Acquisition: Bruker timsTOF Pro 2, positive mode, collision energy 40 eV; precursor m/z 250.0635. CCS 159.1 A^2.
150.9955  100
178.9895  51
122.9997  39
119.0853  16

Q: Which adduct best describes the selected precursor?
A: [M+H-H2O]+
Q: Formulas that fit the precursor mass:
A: C6H13F4N3O2S (+1.2 ppm), C13H14ClNO3 (+2.1 ppm), C12H11F2N3S (+9.8 ppm); 28 CHNOPSFCl formulas within 10 ppm
Q: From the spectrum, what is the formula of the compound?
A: C13H14ClNO3
Q: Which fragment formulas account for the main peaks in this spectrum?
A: 178.9895 C9H4ClO2+; 150.9955 C8H4ClO+; 122.9997 C7H4Cl+
Q: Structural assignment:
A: CC(C)(O)CNC(=O)c1ccc(Cl)c2occc12
